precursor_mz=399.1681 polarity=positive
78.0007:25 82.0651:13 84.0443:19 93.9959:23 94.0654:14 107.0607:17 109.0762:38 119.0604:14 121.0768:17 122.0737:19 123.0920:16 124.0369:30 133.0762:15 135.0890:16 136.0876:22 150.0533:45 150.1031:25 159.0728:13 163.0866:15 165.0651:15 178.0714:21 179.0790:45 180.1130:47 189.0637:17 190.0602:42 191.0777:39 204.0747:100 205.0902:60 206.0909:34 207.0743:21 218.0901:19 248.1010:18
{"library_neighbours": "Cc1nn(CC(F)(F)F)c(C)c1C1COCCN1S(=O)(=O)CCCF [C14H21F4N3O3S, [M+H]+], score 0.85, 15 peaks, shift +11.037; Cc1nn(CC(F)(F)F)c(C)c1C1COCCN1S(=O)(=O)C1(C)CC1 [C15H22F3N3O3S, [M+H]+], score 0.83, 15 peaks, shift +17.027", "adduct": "[M+H]+", "formula": "C15H25F3N4O3S", "smiles": "Cc1nn(CC(F)(F)F)c(C)c1C1COCCN1S(=O)(=O)N(C)C(C)C", "instrument": "Bruker timsTOF Pro 2", "collision_energy": "60 eV", "ccs": "184.4"}
